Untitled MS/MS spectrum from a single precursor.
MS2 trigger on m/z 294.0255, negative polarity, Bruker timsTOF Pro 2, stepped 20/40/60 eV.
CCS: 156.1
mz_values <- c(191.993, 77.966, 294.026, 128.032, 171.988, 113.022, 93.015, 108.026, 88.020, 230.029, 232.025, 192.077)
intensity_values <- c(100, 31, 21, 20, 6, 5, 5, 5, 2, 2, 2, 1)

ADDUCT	[M-H]-
NEUTRAL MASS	295.0326
FRAGMENTS	191.993 C6H4F2NO2S-, 171.988 C6H3FNO2S-, 77.966 NO2S-
FORMULA	C10H11F2NO5S
SMILES	CC(O)(CNS(=O)(=O)c1cc(F)ccc1F)C(=O)O
